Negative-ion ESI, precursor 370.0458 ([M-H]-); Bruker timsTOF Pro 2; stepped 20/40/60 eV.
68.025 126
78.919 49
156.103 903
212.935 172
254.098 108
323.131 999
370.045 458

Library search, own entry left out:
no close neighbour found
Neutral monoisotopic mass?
371.0532
Which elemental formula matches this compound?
C16H19BrFNO3
Annotate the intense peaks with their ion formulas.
254.098 C16H13FNO-, 212.935 C8H3BrFO-, 156.103 C8H14NO2-, 78.919 Br-, 68.025 C4H4O-
Proposed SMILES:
O=C(O)CCC1CCCN(C(=O)Cc2ccc(F)c(Br)c2)C1
